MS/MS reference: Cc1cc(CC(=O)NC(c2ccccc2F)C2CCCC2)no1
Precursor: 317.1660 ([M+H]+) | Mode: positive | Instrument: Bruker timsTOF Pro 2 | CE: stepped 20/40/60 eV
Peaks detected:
above 30% of base peak: [109.045 [C7H6F+]; 124.039 [C6H6NO2+]; 141.066 [C6H9N2O2+]]
5-30%: [96.044 [C5H6NO+]; 135.061 [C9H8F+]; 177.108 [C12H14F+]]
below 5%: [81.070 [C6H9+]; 83.029; 115.054 [C9H7+]; 123.060 [C8H8F+]; 317.166 [C18H22FN2O2+]]
